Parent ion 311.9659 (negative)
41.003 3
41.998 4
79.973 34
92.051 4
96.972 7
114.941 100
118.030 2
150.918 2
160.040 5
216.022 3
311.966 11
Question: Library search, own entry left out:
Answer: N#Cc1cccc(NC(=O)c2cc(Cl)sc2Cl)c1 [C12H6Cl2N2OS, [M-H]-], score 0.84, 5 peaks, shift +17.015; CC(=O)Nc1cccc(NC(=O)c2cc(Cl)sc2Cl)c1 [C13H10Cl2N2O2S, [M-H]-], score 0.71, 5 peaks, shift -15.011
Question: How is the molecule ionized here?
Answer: [M-H]-
Question: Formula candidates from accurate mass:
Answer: C13H9Cl2NO2S (+0.2 ppm), C6H8ClF3NO6P (+0.6 ppm), C12H9ClNO3PS (+0.8 ppm), C11H5ClFN3O3S (+2.4 ppm); 32 CHNOPSFCl formulas within 5 ppm
Question: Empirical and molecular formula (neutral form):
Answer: C13H9Cl2NO2S
Question: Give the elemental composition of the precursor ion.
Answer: C13H8Cl2NO2S-
Question: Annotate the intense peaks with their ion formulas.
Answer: 160.040 C9H6NO2-; 114.941 C4ClS-; 79.973 C4S-
Question: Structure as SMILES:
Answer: CC(=O)c1ccc(NC(=O)c2cc(Cl)sc2Cl)cc1
Question: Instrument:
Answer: Orbitrap ID-X, MSn scans merged into one pseudo-MS2
Question: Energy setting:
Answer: NCE 20/30/40/60 merged
